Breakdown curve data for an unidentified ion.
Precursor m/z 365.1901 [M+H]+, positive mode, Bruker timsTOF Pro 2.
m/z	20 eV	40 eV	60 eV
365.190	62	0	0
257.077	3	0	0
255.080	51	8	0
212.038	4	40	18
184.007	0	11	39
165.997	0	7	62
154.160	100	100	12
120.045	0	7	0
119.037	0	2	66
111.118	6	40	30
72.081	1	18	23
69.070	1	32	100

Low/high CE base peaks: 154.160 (C10H20N+) / 69.070 (C5H9+).
- Formula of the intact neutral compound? C19H28N2O3S
- Structure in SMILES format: CCS(=O)(=O)c1ccc2oc(CN(C)C(C)C3CCCCC3)nc2c1
- Molecule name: (1-cyclohexylethyl)({[5-(ethanesulfonyl)-1,3-benzoxazol-2-yl]methyl})methylamine
